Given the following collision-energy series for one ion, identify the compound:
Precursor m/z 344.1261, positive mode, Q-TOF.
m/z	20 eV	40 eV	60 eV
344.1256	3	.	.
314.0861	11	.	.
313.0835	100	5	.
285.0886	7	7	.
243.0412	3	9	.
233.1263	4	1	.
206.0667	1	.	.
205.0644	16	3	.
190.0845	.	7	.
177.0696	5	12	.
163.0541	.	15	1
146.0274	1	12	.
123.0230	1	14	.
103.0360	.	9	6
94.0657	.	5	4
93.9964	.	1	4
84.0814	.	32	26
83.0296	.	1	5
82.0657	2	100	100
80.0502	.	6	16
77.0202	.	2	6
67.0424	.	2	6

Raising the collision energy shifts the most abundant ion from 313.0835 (C11H16F3N2O3S+) to 82.0657 (C5H8N+).
Q: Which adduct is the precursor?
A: [M+H]+
Q: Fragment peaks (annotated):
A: 313.0835 C11H16F3N2O3S+; 205.0644 C7H13N2O3S+; 177.0696 C6H13N2O2S+; 163.0541 C5H11N2O2S+; 146.0274 C5H8NO2S+; 84.0814 C5H10N+; 82.0657 C5H8N+
Q: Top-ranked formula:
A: C12H20F3N3O3S
Q: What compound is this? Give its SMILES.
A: C(=O)(NC(C1CC1)C(F)(F)F)C1CCN(S(=O)(=O)NC)CC1
Q: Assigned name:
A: N-(1-cyclopropyl-2,2,2-trifluoroethyl)-1-(methylsulfamoyl)piperidine-4-carboxamide
